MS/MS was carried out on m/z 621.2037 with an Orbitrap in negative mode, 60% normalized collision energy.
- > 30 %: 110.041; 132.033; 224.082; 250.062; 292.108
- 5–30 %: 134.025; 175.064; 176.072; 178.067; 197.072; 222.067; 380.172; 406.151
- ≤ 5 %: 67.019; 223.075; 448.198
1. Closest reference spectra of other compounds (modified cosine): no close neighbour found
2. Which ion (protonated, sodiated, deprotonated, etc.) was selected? [M+Cl]-
3. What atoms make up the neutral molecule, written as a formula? C31H31FN6O5
4. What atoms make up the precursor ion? C31H31ClFN6O5-
5. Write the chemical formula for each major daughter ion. 406.151 C21H20N5O4-, 224.082 C13H10N3O-, 178.067 C10H9FNO-, 134.025 C7H4NO2-, 110.041 C6H5FN-
6. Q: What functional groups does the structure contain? amide; tertiary amine; benzene ring; pyridine; morpholine; aryl fluoride
7. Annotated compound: Tyrosine kinase inhibitor
8. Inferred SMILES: O=C(NCCN1CCOCC1)c1cc2c(Oc3ccc(NC(=O)C4(C(=O)Nc5ccc(F)cc5)CC4)cc3)ccnc2[nH]1
